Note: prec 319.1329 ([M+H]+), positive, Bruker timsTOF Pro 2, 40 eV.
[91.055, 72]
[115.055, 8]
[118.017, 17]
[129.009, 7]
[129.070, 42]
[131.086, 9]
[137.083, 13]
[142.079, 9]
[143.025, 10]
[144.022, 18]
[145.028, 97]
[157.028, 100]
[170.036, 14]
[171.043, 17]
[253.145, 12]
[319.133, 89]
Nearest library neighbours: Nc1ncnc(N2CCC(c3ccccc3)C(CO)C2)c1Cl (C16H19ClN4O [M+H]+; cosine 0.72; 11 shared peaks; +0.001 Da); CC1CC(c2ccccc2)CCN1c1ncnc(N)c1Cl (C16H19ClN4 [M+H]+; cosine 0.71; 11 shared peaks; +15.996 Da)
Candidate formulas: C16H19ClN4O (+2.8 ppm), C10H20F2N2O7 (+5.6 ppm), C12H25Cl2FN2O2 (-6.6 ppm), C19H15FN4 (-7.7 ppm), C11H21F3N2O3S (+9.8 ppm); 55 CHNOPSFCl formulas within 10 ppm
Q: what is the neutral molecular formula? C16H19ClN4O
For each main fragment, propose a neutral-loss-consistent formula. 157.028 C5H6ClN4+, 145.028 C4H6ClN4+, 91.055 C7H7+
Putative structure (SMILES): Nc1ncnc(N2CCCC(CO)(c3ccccc3)C2)c1Cl
